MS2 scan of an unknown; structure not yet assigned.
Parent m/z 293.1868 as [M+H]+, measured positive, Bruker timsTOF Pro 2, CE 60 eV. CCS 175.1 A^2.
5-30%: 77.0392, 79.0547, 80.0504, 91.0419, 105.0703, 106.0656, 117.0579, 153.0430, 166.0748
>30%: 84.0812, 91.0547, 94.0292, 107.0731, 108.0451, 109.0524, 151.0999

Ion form [M+H]+; neutral M computed as 293.1868 - 1.0073 = 292.1795.
Accurate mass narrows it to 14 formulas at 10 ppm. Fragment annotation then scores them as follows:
C16H24N2O3 +2.8 ppm, 100%
C14H21FN6 -5.6 ppm, 94%
C10H25N6O2P +6.4 ppm, 53%
C9H21FN8O2 +8.1 ppm, 53%
For C16H24N2O3, m/z 166.0748 corresponds to C8H10N2O2+; C14H21FN6 offers no such fragment.
Since C16H24N2O3 explains more fragment intensity than any rival, it was chosen (+2.8 ppm, RDBE 6).
Interpreting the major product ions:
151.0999 C9H13NO+, loss of C7H12NO2
109.0524 C6H7NO+, loss of C10H18NO2
108.0451 C6H6NO+, loss of C10H19NO2
107.0731 C7H9N+, loss of C9H16NO3
94.0292 C5H4NO+, loss of C11H21NO2
91.0419 C6H5N+, loss of C10H20NO3
84.0812 C5H10N+, loss of C11H15NO3
80.0504 C5H6N+, loss of C11H19NO3
79.0547 C6H7+, loss of C10H18N2O3
Interpreted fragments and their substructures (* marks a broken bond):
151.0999 *c1cc(O)nc(CC(C)C)c1
109.0524 *Cc1cc(*)cc(O)n1
108.0451 *Cc1cc(*)cc(O)n1
94.0292 *c1cc(*)nc(O)c1
Formula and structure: C16H24N2O3; CC(C)Cc1cc(C(=O)N(C)CC2CCCO2)cc(O)n1
